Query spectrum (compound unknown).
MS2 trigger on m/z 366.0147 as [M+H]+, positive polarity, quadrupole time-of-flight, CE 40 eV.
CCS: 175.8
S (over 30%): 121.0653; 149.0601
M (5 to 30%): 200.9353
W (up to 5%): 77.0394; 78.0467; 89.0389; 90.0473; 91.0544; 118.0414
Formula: C16H13BrFNO3
Smiles: COC(=O)c1ccc(CNC(=O)c2ccc(F)cc2Br)cc1
